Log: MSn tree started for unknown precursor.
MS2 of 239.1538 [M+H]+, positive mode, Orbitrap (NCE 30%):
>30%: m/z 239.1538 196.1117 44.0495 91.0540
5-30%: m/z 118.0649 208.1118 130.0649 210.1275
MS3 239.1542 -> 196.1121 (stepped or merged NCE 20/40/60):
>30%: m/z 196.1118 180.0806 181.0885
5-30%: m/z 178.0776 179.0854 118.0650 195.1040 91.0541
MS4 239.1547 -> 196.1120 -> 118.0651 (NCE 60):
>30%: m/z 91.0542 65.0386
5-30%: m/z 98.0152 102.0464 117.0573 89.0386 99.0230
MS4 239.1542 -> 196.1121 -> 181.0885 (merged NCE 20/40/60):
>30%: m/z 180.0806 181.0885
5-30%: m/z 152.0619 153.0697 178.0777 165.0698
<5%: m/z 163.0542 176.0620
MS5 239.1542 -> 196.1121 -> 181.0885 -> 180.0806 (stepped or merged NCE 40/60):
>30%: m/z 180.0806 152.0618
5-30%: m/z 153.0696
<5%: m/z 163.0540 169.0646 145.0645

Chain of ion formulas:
C16H19N2+ -(C2H5N)-> C14H14N+ -(C6H6)-> C8H8N+
C16H19N2+ -(C2H5N)-> C14H14N+ -(CH3)-> C13H11N+ -(H)-> C13H10N+
Which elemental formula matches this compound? C16H18N2. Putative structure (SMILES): CN1Cc2c(N)cccc2C(c2ccccc2)C1. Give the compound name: Nomifensine.
